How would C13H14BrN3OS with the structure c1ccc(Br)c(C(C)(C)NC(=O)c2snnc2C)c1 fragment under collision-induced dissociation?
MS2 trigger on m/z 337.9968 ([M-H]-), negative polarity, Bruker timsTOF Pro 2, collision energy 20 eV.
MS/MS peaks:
70.9971 / 100.0, 78.9195 / 70.2 (Br-), 337.9964 / 40.6 (C13H13BrN3OS-), 309.9918 / 10.0
Ion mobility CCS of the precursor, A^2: 166.1
